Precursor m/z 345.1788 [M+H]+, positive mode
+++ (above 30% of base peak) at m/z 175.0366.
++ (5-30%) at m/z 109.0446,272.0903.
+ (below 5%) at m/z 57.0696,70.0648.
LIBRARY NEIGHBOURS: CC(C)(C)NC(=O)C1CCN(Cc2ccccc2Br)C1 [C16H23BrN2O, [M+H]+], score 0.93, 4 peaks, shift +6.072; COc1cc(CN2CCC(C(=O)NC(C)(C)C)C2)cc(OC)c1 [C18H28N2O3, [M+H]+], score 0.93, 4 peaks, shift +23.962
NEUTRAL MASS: 344.1712
CANDIDATE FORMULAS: C12H29FN4O2S2 (-0.2 ppm), C17H23F3N2O2 (+1.0 ppm), C12H21FN8O3 (-1.6 ppm), C15H20N8O2 (+1.7 ppm), C15H28F3O3P (-3.8 ppm); 25 CHNOPSFCl formulas within 5 ppm
FORMULA: C17H23F3N2O2
PRECURSOR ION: C17H24F3N2O2+
FRAGMENTS: 272.0903 C13H13F3NO2+; 175.0366 C8H6F3O+
DIAGNOSTIC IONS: 70.0648 = pyrrolinium (proline/pyrrolidine immonium), 57.0696 = butyl cation
GROUPS: amide; tertiary amine; benzene ring; pyrrolidine; trifluoromethyl
NAME: N-tert-butyl-1-{[4-(trifluoromethoxy)phenyl]methyl}pyrrolidine-3-carboxamide
SMILES: CC(C)(C)NC(=O)C1CCN(Cc2ccc(OC(F)(F)F)cc2)C1
INSTRUMENT: Orbitrap ID-X
COLLISION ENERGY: NCE 60%
